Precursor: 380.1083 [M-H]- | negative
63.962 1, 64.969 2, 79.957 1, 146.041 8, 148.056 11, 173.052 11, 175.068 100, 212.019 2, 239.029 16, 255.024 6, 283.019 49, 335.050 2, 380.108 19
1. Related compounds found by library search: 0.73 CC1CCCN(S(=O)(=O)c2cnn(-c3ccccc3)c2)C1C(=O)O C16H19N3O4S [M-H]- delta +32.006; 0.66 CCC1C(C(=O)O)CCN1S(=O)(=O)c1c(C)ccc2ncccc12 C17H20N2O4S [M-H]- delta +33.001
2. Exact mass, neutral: 381.1159
3. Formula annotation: C17H20FN3O4S
4. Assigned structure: O=C(O)C(Cc1c[nH]c2cc(F)ccc12)NS(=O)(=O)N1CC2CCC1C2
5. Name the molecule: 2-({2-azabicyclo[2.2.1]heptane-2-sulfonyl}amino)-3-(6-fluoro-1H-indol-3-yl)propanoic acid
6. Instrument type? Bruker timsTOF Pro 2
7. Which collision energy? stepped 20/40/60 eV
8. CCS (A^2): 200.0
